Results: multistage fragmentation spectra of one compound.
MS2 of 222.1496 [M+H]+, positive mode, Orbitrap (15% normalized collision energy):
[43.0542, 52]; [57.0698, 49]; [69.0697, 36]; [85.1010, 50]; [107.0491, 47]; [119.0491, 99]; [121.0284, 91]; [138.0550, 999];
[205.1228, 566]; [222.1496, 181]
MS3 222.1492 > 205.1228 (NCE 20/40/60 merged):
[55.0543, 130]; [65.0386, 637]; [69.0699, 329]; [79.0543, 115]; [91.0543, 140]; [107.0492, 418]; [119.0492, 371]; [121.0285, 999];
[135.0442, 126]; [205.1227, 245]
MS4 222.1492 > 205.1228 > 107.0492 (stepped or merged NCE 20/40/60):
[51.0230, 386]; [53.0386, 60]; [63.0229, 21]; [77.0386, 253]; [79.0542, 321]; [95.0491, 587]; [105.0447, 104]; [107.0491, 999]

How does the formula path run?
C13H20NO2+ -(H3N)-> C13H17O2+ -(C6H10O)-> C7H7O+
State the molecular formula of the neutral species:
C13H19NO2
Class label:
Benzenoids > Phenol ethers
What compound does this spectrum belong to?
exalamide
Suggested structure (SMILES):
CCCCCCOc1ccccc1C(N)=O
